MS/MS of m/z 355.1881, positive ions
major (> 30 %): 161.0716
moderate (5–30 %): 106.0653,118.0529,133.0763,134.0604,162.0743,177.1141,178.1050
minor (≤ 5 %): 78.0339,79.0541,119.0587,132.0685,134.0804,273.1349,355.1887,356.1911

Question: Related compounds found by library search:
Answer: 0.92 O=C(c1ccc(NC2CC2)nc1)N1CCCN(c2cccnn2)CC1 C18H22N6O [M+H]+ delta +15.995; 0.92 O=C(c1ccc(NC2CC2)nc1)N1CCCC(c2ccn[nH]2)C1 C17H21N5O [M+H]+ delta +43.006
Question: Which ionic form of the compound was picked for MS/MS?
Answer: [M+H]+
Question: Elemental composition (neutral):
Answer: C18H22N6O2
Question: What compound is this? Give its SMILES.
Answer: Cn1cc(C2NC(=O)CCC2NC(=O)c2ccc(NC3CC3)nc2)cn1
Question: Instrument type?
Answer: Bruker timsTOF Pro 2
Question: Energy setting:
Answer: stepped 20/40/60 eV
Question: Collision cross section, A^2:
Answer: 197.6
